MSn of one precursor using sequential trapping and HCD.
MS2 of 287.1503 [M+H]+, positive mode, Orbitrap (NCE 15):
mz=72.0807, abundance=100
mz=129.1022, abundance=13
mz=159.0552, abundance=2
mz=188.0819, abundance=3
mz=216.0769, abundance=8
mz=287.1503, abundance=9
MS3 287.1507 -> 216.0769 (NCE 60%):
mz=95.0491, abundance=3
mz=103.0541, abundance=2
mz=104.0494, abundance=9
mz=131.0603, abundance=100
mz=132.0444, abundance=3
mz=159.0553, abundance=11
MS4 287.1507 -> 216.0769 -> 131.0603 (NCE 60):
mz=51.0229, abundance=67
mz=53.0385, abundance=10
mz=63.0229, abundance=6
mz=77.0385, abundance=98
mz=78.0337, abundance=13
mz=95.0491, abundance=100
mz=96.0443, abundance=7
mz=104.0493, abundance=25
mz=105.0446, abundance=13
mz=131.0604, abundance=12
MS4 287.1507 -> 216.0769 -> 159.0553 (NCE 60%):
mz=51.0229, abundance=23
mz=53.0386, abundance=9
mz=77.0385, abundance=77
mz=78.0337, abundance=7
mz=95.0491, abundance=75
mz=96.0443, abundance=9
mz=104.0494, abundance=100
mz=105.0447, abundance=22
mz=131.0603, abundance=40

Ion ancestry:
C15H19N4O2+ -(C4H9N)-> C11H10N3O2+ -(C3H3NO2)-> C8H7N2+
C15H19N4O2+ -(C4H9N)-> C11H10N3O2+ -(C2H3NO)-> C9H7N2O+
What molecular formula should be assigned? C15H18N4O2
Translate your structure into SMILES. O=C(Cc1ccc2[nH]ncc2c1)NCC(=O)N1CCCC1
